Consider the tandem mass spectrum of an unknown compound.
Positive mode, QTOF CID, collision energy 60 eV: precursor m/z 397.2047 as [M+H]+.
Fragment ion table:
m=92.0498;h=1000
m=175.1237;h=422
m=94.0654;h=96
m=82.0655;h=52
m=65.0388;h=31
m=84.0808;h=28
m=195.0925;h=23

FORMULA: C22H25FN4O2
SMILES: O=C(Nc1ccc(F)c(N2CCCC2=O)c1)C1CCCCN1Cc1cccnc1
